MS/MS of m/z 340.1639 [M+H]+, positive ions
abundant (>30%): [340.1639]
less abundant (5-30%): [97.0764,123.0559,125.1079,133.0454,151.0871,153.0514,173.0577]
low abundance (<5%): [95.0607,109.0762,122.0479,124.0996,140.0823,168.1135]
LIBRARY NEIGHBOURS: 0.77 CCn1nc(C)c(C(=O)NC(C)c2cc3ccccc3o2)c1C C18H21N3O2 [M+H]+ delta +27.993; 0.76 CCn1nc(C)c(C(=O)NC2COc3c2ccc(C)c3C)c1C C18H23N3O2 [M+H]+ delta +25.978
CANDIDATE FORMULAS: C17H20F3N3O (+2.3 ppm), C15H25F3NO2P (-2.6 ppm), C15H25N5S2 (+4.4 ppm); 42 CHNOPSFCl formulas within 10 ppm
FORMULA: C17H20F3N3O
PRECURSOR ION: C17H21F3N3O+
FRAGMENTS: 153.0514 C9H7F2+, 125.1079 C7H13N2+, 97.0764 C5H9N2+
GROUPS: amide; benzene ring; pyrazole; trifluoromethyl
SMILES: CCn1nc(C)c(C(=O)NC(C)c2ccc(C(F)(F)F)cc2)c1C
INSTRUMENT: Bruker timsTOF Pro 2
COLLISION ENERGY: stepped 20/40/60 eV
CCS: 185.9
